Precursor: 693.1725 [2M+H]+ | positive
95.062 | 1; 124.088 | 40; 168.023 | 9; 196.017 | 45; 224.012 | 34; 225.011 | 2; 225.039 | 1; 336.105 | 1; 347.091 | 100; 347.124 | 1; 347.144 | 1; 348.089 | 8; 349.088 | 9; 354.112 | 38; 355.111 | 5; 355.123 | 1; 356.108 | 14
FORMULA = C16H15ClN4O3
PRECURSOR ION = C32H31Cl2N8O6+
SMILES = C1Oc2ccc(Cl)cc2N(CC(=O)N2CCc3cn[nH]c3C2)C1=O
INSTRUMENT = Bruker timsTOF Pro 2
COLLISION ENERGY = 20/40/60 eV combined
CCS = 253.6
